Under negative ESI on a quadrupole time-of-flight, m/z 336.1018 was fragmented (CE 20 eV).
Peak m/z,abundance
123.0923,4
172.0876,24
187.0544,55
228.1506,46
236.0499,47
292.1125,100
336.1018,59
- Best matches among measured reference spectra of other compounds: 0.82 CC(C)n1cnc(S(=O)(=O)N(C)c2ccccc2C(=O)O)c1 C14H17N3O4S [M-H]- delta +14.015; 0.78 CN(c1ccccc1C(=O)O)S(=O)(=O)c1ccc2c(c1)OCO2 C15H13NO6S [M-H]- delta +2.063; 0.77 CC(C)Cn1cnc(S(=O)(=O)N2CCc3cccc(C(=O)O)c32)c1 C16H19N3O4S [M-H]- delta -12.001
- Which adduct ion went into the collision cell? [M-H]-
- Provide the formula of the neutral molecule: C15H19N3O4S
- Peak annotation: 292.1125 C14H18N3O2S-; 236.0499 C10H10N3O2S-; 187.0544 C7H11N2O2S-; 123.0923 C7H11N2-
- Which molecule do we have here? 2-[N-methyl-1-(2-methylpropyl)-1H-imidazole-4-sulfonamido]benzoic acid
- Tentative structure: CC(C)Cn1cnc(S(=O)(=O)N(C)c2ccccc2C(=O)O)c1
